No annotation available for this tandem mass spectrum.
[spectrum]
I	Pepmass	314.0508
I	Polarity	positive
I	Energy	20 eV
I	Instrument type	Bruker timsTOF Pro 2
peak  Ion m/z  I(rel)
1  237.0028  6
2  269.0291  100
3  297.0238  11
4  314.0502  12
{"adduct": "[M+H]+", "neutral_mass": "313.0426", "precursor_ion": "C12H17BrN3O2+", "fragments": "297.0238 C12H14BrN2O2+, 269.0291 C11H14BrN2O+, 237.0028 C10H10BrN2+", "neutral_losses": "H3N (ammonia) to 297.0238, CH3NO (formamide (or NH3 + CO)) to 269.0291", "formula": "C12H16BrN3O2", "rdbe": "6", "groups": "amide, methoxy, pyridine, pyrrolidine, aryl bromide", "smiles": "COC1CC(C(N)=O)N(c2ccc(Br)c(C)n2)C1", "name": "(2S,4S)-1-(5-bromo-6-methylpyridin-2-yl)-4-methoxypyrrolidine-2-carboxamide"}
